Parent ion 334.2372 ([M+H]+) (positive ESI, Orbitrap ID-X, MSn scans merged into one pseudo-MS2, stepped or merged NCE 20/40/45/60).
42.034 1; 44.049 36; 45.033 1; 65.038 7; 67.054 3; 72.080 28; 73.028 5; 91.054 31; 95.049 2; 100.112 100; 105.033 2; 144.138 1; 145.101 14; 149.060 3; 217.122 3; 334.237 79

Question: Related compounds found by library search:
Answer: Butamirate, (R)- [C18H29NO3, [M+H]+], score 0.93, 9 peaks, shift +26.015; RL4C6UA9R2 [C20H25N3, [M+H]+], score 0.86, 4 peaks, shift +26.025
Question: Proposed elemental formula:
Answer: C20H31NO3
Question: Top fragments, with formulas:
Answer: 100.112 C6H14N+; 91.054 C7H7+; 44.049 C2H6N+
Question: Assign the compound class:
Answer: Benzenoids / Benzene and substituted derivatives
Question: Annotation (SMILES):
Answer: CCN(CC)CCOCCOC(=O)C1(c2ccccc2)CCCC1
Question: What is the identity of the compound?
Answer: carbetapentane
